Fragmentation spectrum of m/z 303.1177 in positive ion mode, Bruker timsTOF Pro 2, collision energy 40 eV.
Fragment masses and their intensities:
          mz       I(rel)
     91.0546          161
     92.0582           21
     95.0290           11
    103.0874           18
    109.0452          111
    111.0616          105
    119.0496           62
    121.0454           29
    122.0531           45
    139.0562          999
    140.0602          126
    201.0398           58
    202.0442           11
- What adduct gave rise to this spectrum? [M+H]+
- Molecular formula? C13H19FN2O3S
- Moieties: amide; secondary amine; benzene ring; aryl fluoride
- Proposed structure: C(N)(=O)C(CC)NC(C)c1ccc(S(C)(=O)=O)c(F)c1
